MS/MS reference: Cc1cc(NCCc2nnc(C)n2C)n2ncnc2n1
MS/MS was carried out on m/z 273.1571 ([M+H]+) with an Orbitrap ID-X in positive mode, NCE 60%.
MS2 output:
42.0337 4 C2H4N+
56.0492 14
68.0492 6
69.0444 5
79.0287 5 C4H3N2+
108.0554 7 C5H6N3+
109.0507 7
112.0867 14 C5H10N3+
120.0554 8 C6H6N3+
124.0867 40 C6H10N3+
162.0773 100 C7H8N5+
